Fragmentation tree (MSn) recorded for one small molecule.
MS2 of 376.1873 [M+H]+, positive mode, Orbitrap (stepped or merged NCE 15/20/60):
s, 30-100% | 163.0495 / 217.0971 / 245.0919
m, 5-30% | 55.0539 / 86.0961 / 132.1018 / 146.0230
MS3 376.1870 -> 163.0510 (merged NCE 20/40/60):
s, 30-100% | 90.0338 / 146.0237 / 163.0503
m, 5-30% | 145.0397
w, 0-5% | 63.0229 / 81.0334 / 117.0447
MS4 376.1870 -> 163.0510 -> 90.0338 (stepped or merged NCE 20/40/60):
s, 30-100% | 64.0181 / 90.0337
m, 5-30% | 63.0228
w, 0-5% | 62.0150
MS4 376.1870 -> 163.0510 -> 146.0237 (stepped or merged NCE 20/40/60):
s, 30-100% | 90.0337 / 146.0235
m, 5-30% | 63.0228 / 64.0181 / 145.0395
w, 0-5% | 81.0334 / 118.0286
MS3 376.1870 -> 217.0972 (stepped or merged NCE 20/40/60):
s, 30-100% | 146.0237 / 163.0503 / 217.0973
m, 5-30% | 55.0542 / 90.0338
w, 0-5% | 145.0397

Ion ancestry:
C19H26N3O5+ -(C11H19NO3)-> C8H7N2O2+ -(H3N)-> C8H4NO2+
C19H26N3O5+ -(C7H13NO3)-> C12H13N2O2+
- Which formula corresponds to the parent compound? C19H25N3O5
- Which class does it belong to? Carboxylic acids and derivatives
- What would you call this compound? EiM07-17671
- Write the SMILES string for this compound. CCC(C)C(NC(=O)C(C(C)C)n1c(=O)[nH]c2ccccc2c1=O)C(=O)O
